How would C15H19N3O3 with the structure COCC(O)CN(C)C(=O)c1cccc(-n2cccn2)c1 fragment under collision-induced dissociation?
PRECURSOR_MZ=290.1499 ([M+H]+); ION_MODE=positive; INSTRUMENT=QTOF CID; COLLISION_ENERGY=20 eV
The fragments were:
质荷比 & 相对强度 & 归属 \\
102.0920 & 9 & C5H12NO+ \\
143.0613 & 5 & C9H7N2+ \\
171.0562 & 100 & C10H7N2O+ \\
258.1246 & 54 & C14H16N3O2+ \\
259.1175 & 9 &  \\
272.1401 & 36 & C15H18N3O2+ \\
290.1509 & 10 & C15H20N3O3+ \\
CCS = 162.5
